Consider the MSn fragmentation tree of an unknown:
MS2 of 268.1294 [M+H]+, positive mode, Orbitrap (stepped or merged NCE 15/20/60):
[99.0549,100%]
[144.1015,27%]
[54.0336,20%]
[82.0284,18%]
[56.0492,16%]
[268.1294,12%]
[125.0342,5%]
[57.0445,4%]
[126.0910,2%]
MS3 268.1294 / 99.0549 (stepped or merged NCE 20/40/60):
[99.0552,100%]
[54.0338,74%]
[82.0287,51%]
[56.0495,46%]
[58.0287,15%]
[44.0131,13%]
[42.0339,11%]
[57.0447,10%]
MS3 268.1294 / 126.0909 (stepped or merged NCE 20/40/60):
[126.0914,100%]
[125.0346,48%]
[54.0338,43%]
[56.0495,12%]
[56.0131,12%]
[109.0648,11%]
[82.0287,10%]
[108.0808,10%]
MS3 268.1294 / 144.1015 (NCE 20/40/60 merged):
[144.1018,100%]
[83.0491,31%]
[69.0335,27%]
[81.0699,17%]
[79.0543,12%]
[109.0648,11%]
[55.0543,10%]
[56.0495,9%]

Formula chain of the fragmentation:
C12H18N3O4+, minus C8H11NO3 gives C4H7N2O+
C12H18N3O4+, minus C5H6N2O3 gives C7H12NO+
C12H18N3O4+, minus C5H4N2O2 gives C7H14NO2+
{"formula": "C12H17N3O4", "smiles": "Cc1cc(NC(=O)NCC2CC3COCC3O2)on1"}
